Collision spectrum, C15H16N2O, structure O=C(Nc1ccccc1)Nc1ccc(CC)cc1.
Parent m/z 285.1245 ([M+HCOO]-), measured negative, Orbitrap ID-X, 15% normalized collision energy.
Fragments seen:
strong (>30%): 44.9977 92.0501 [C6H6N-] 120.0815 [C8H10N-] 239.1184 [C15H15N2O-]
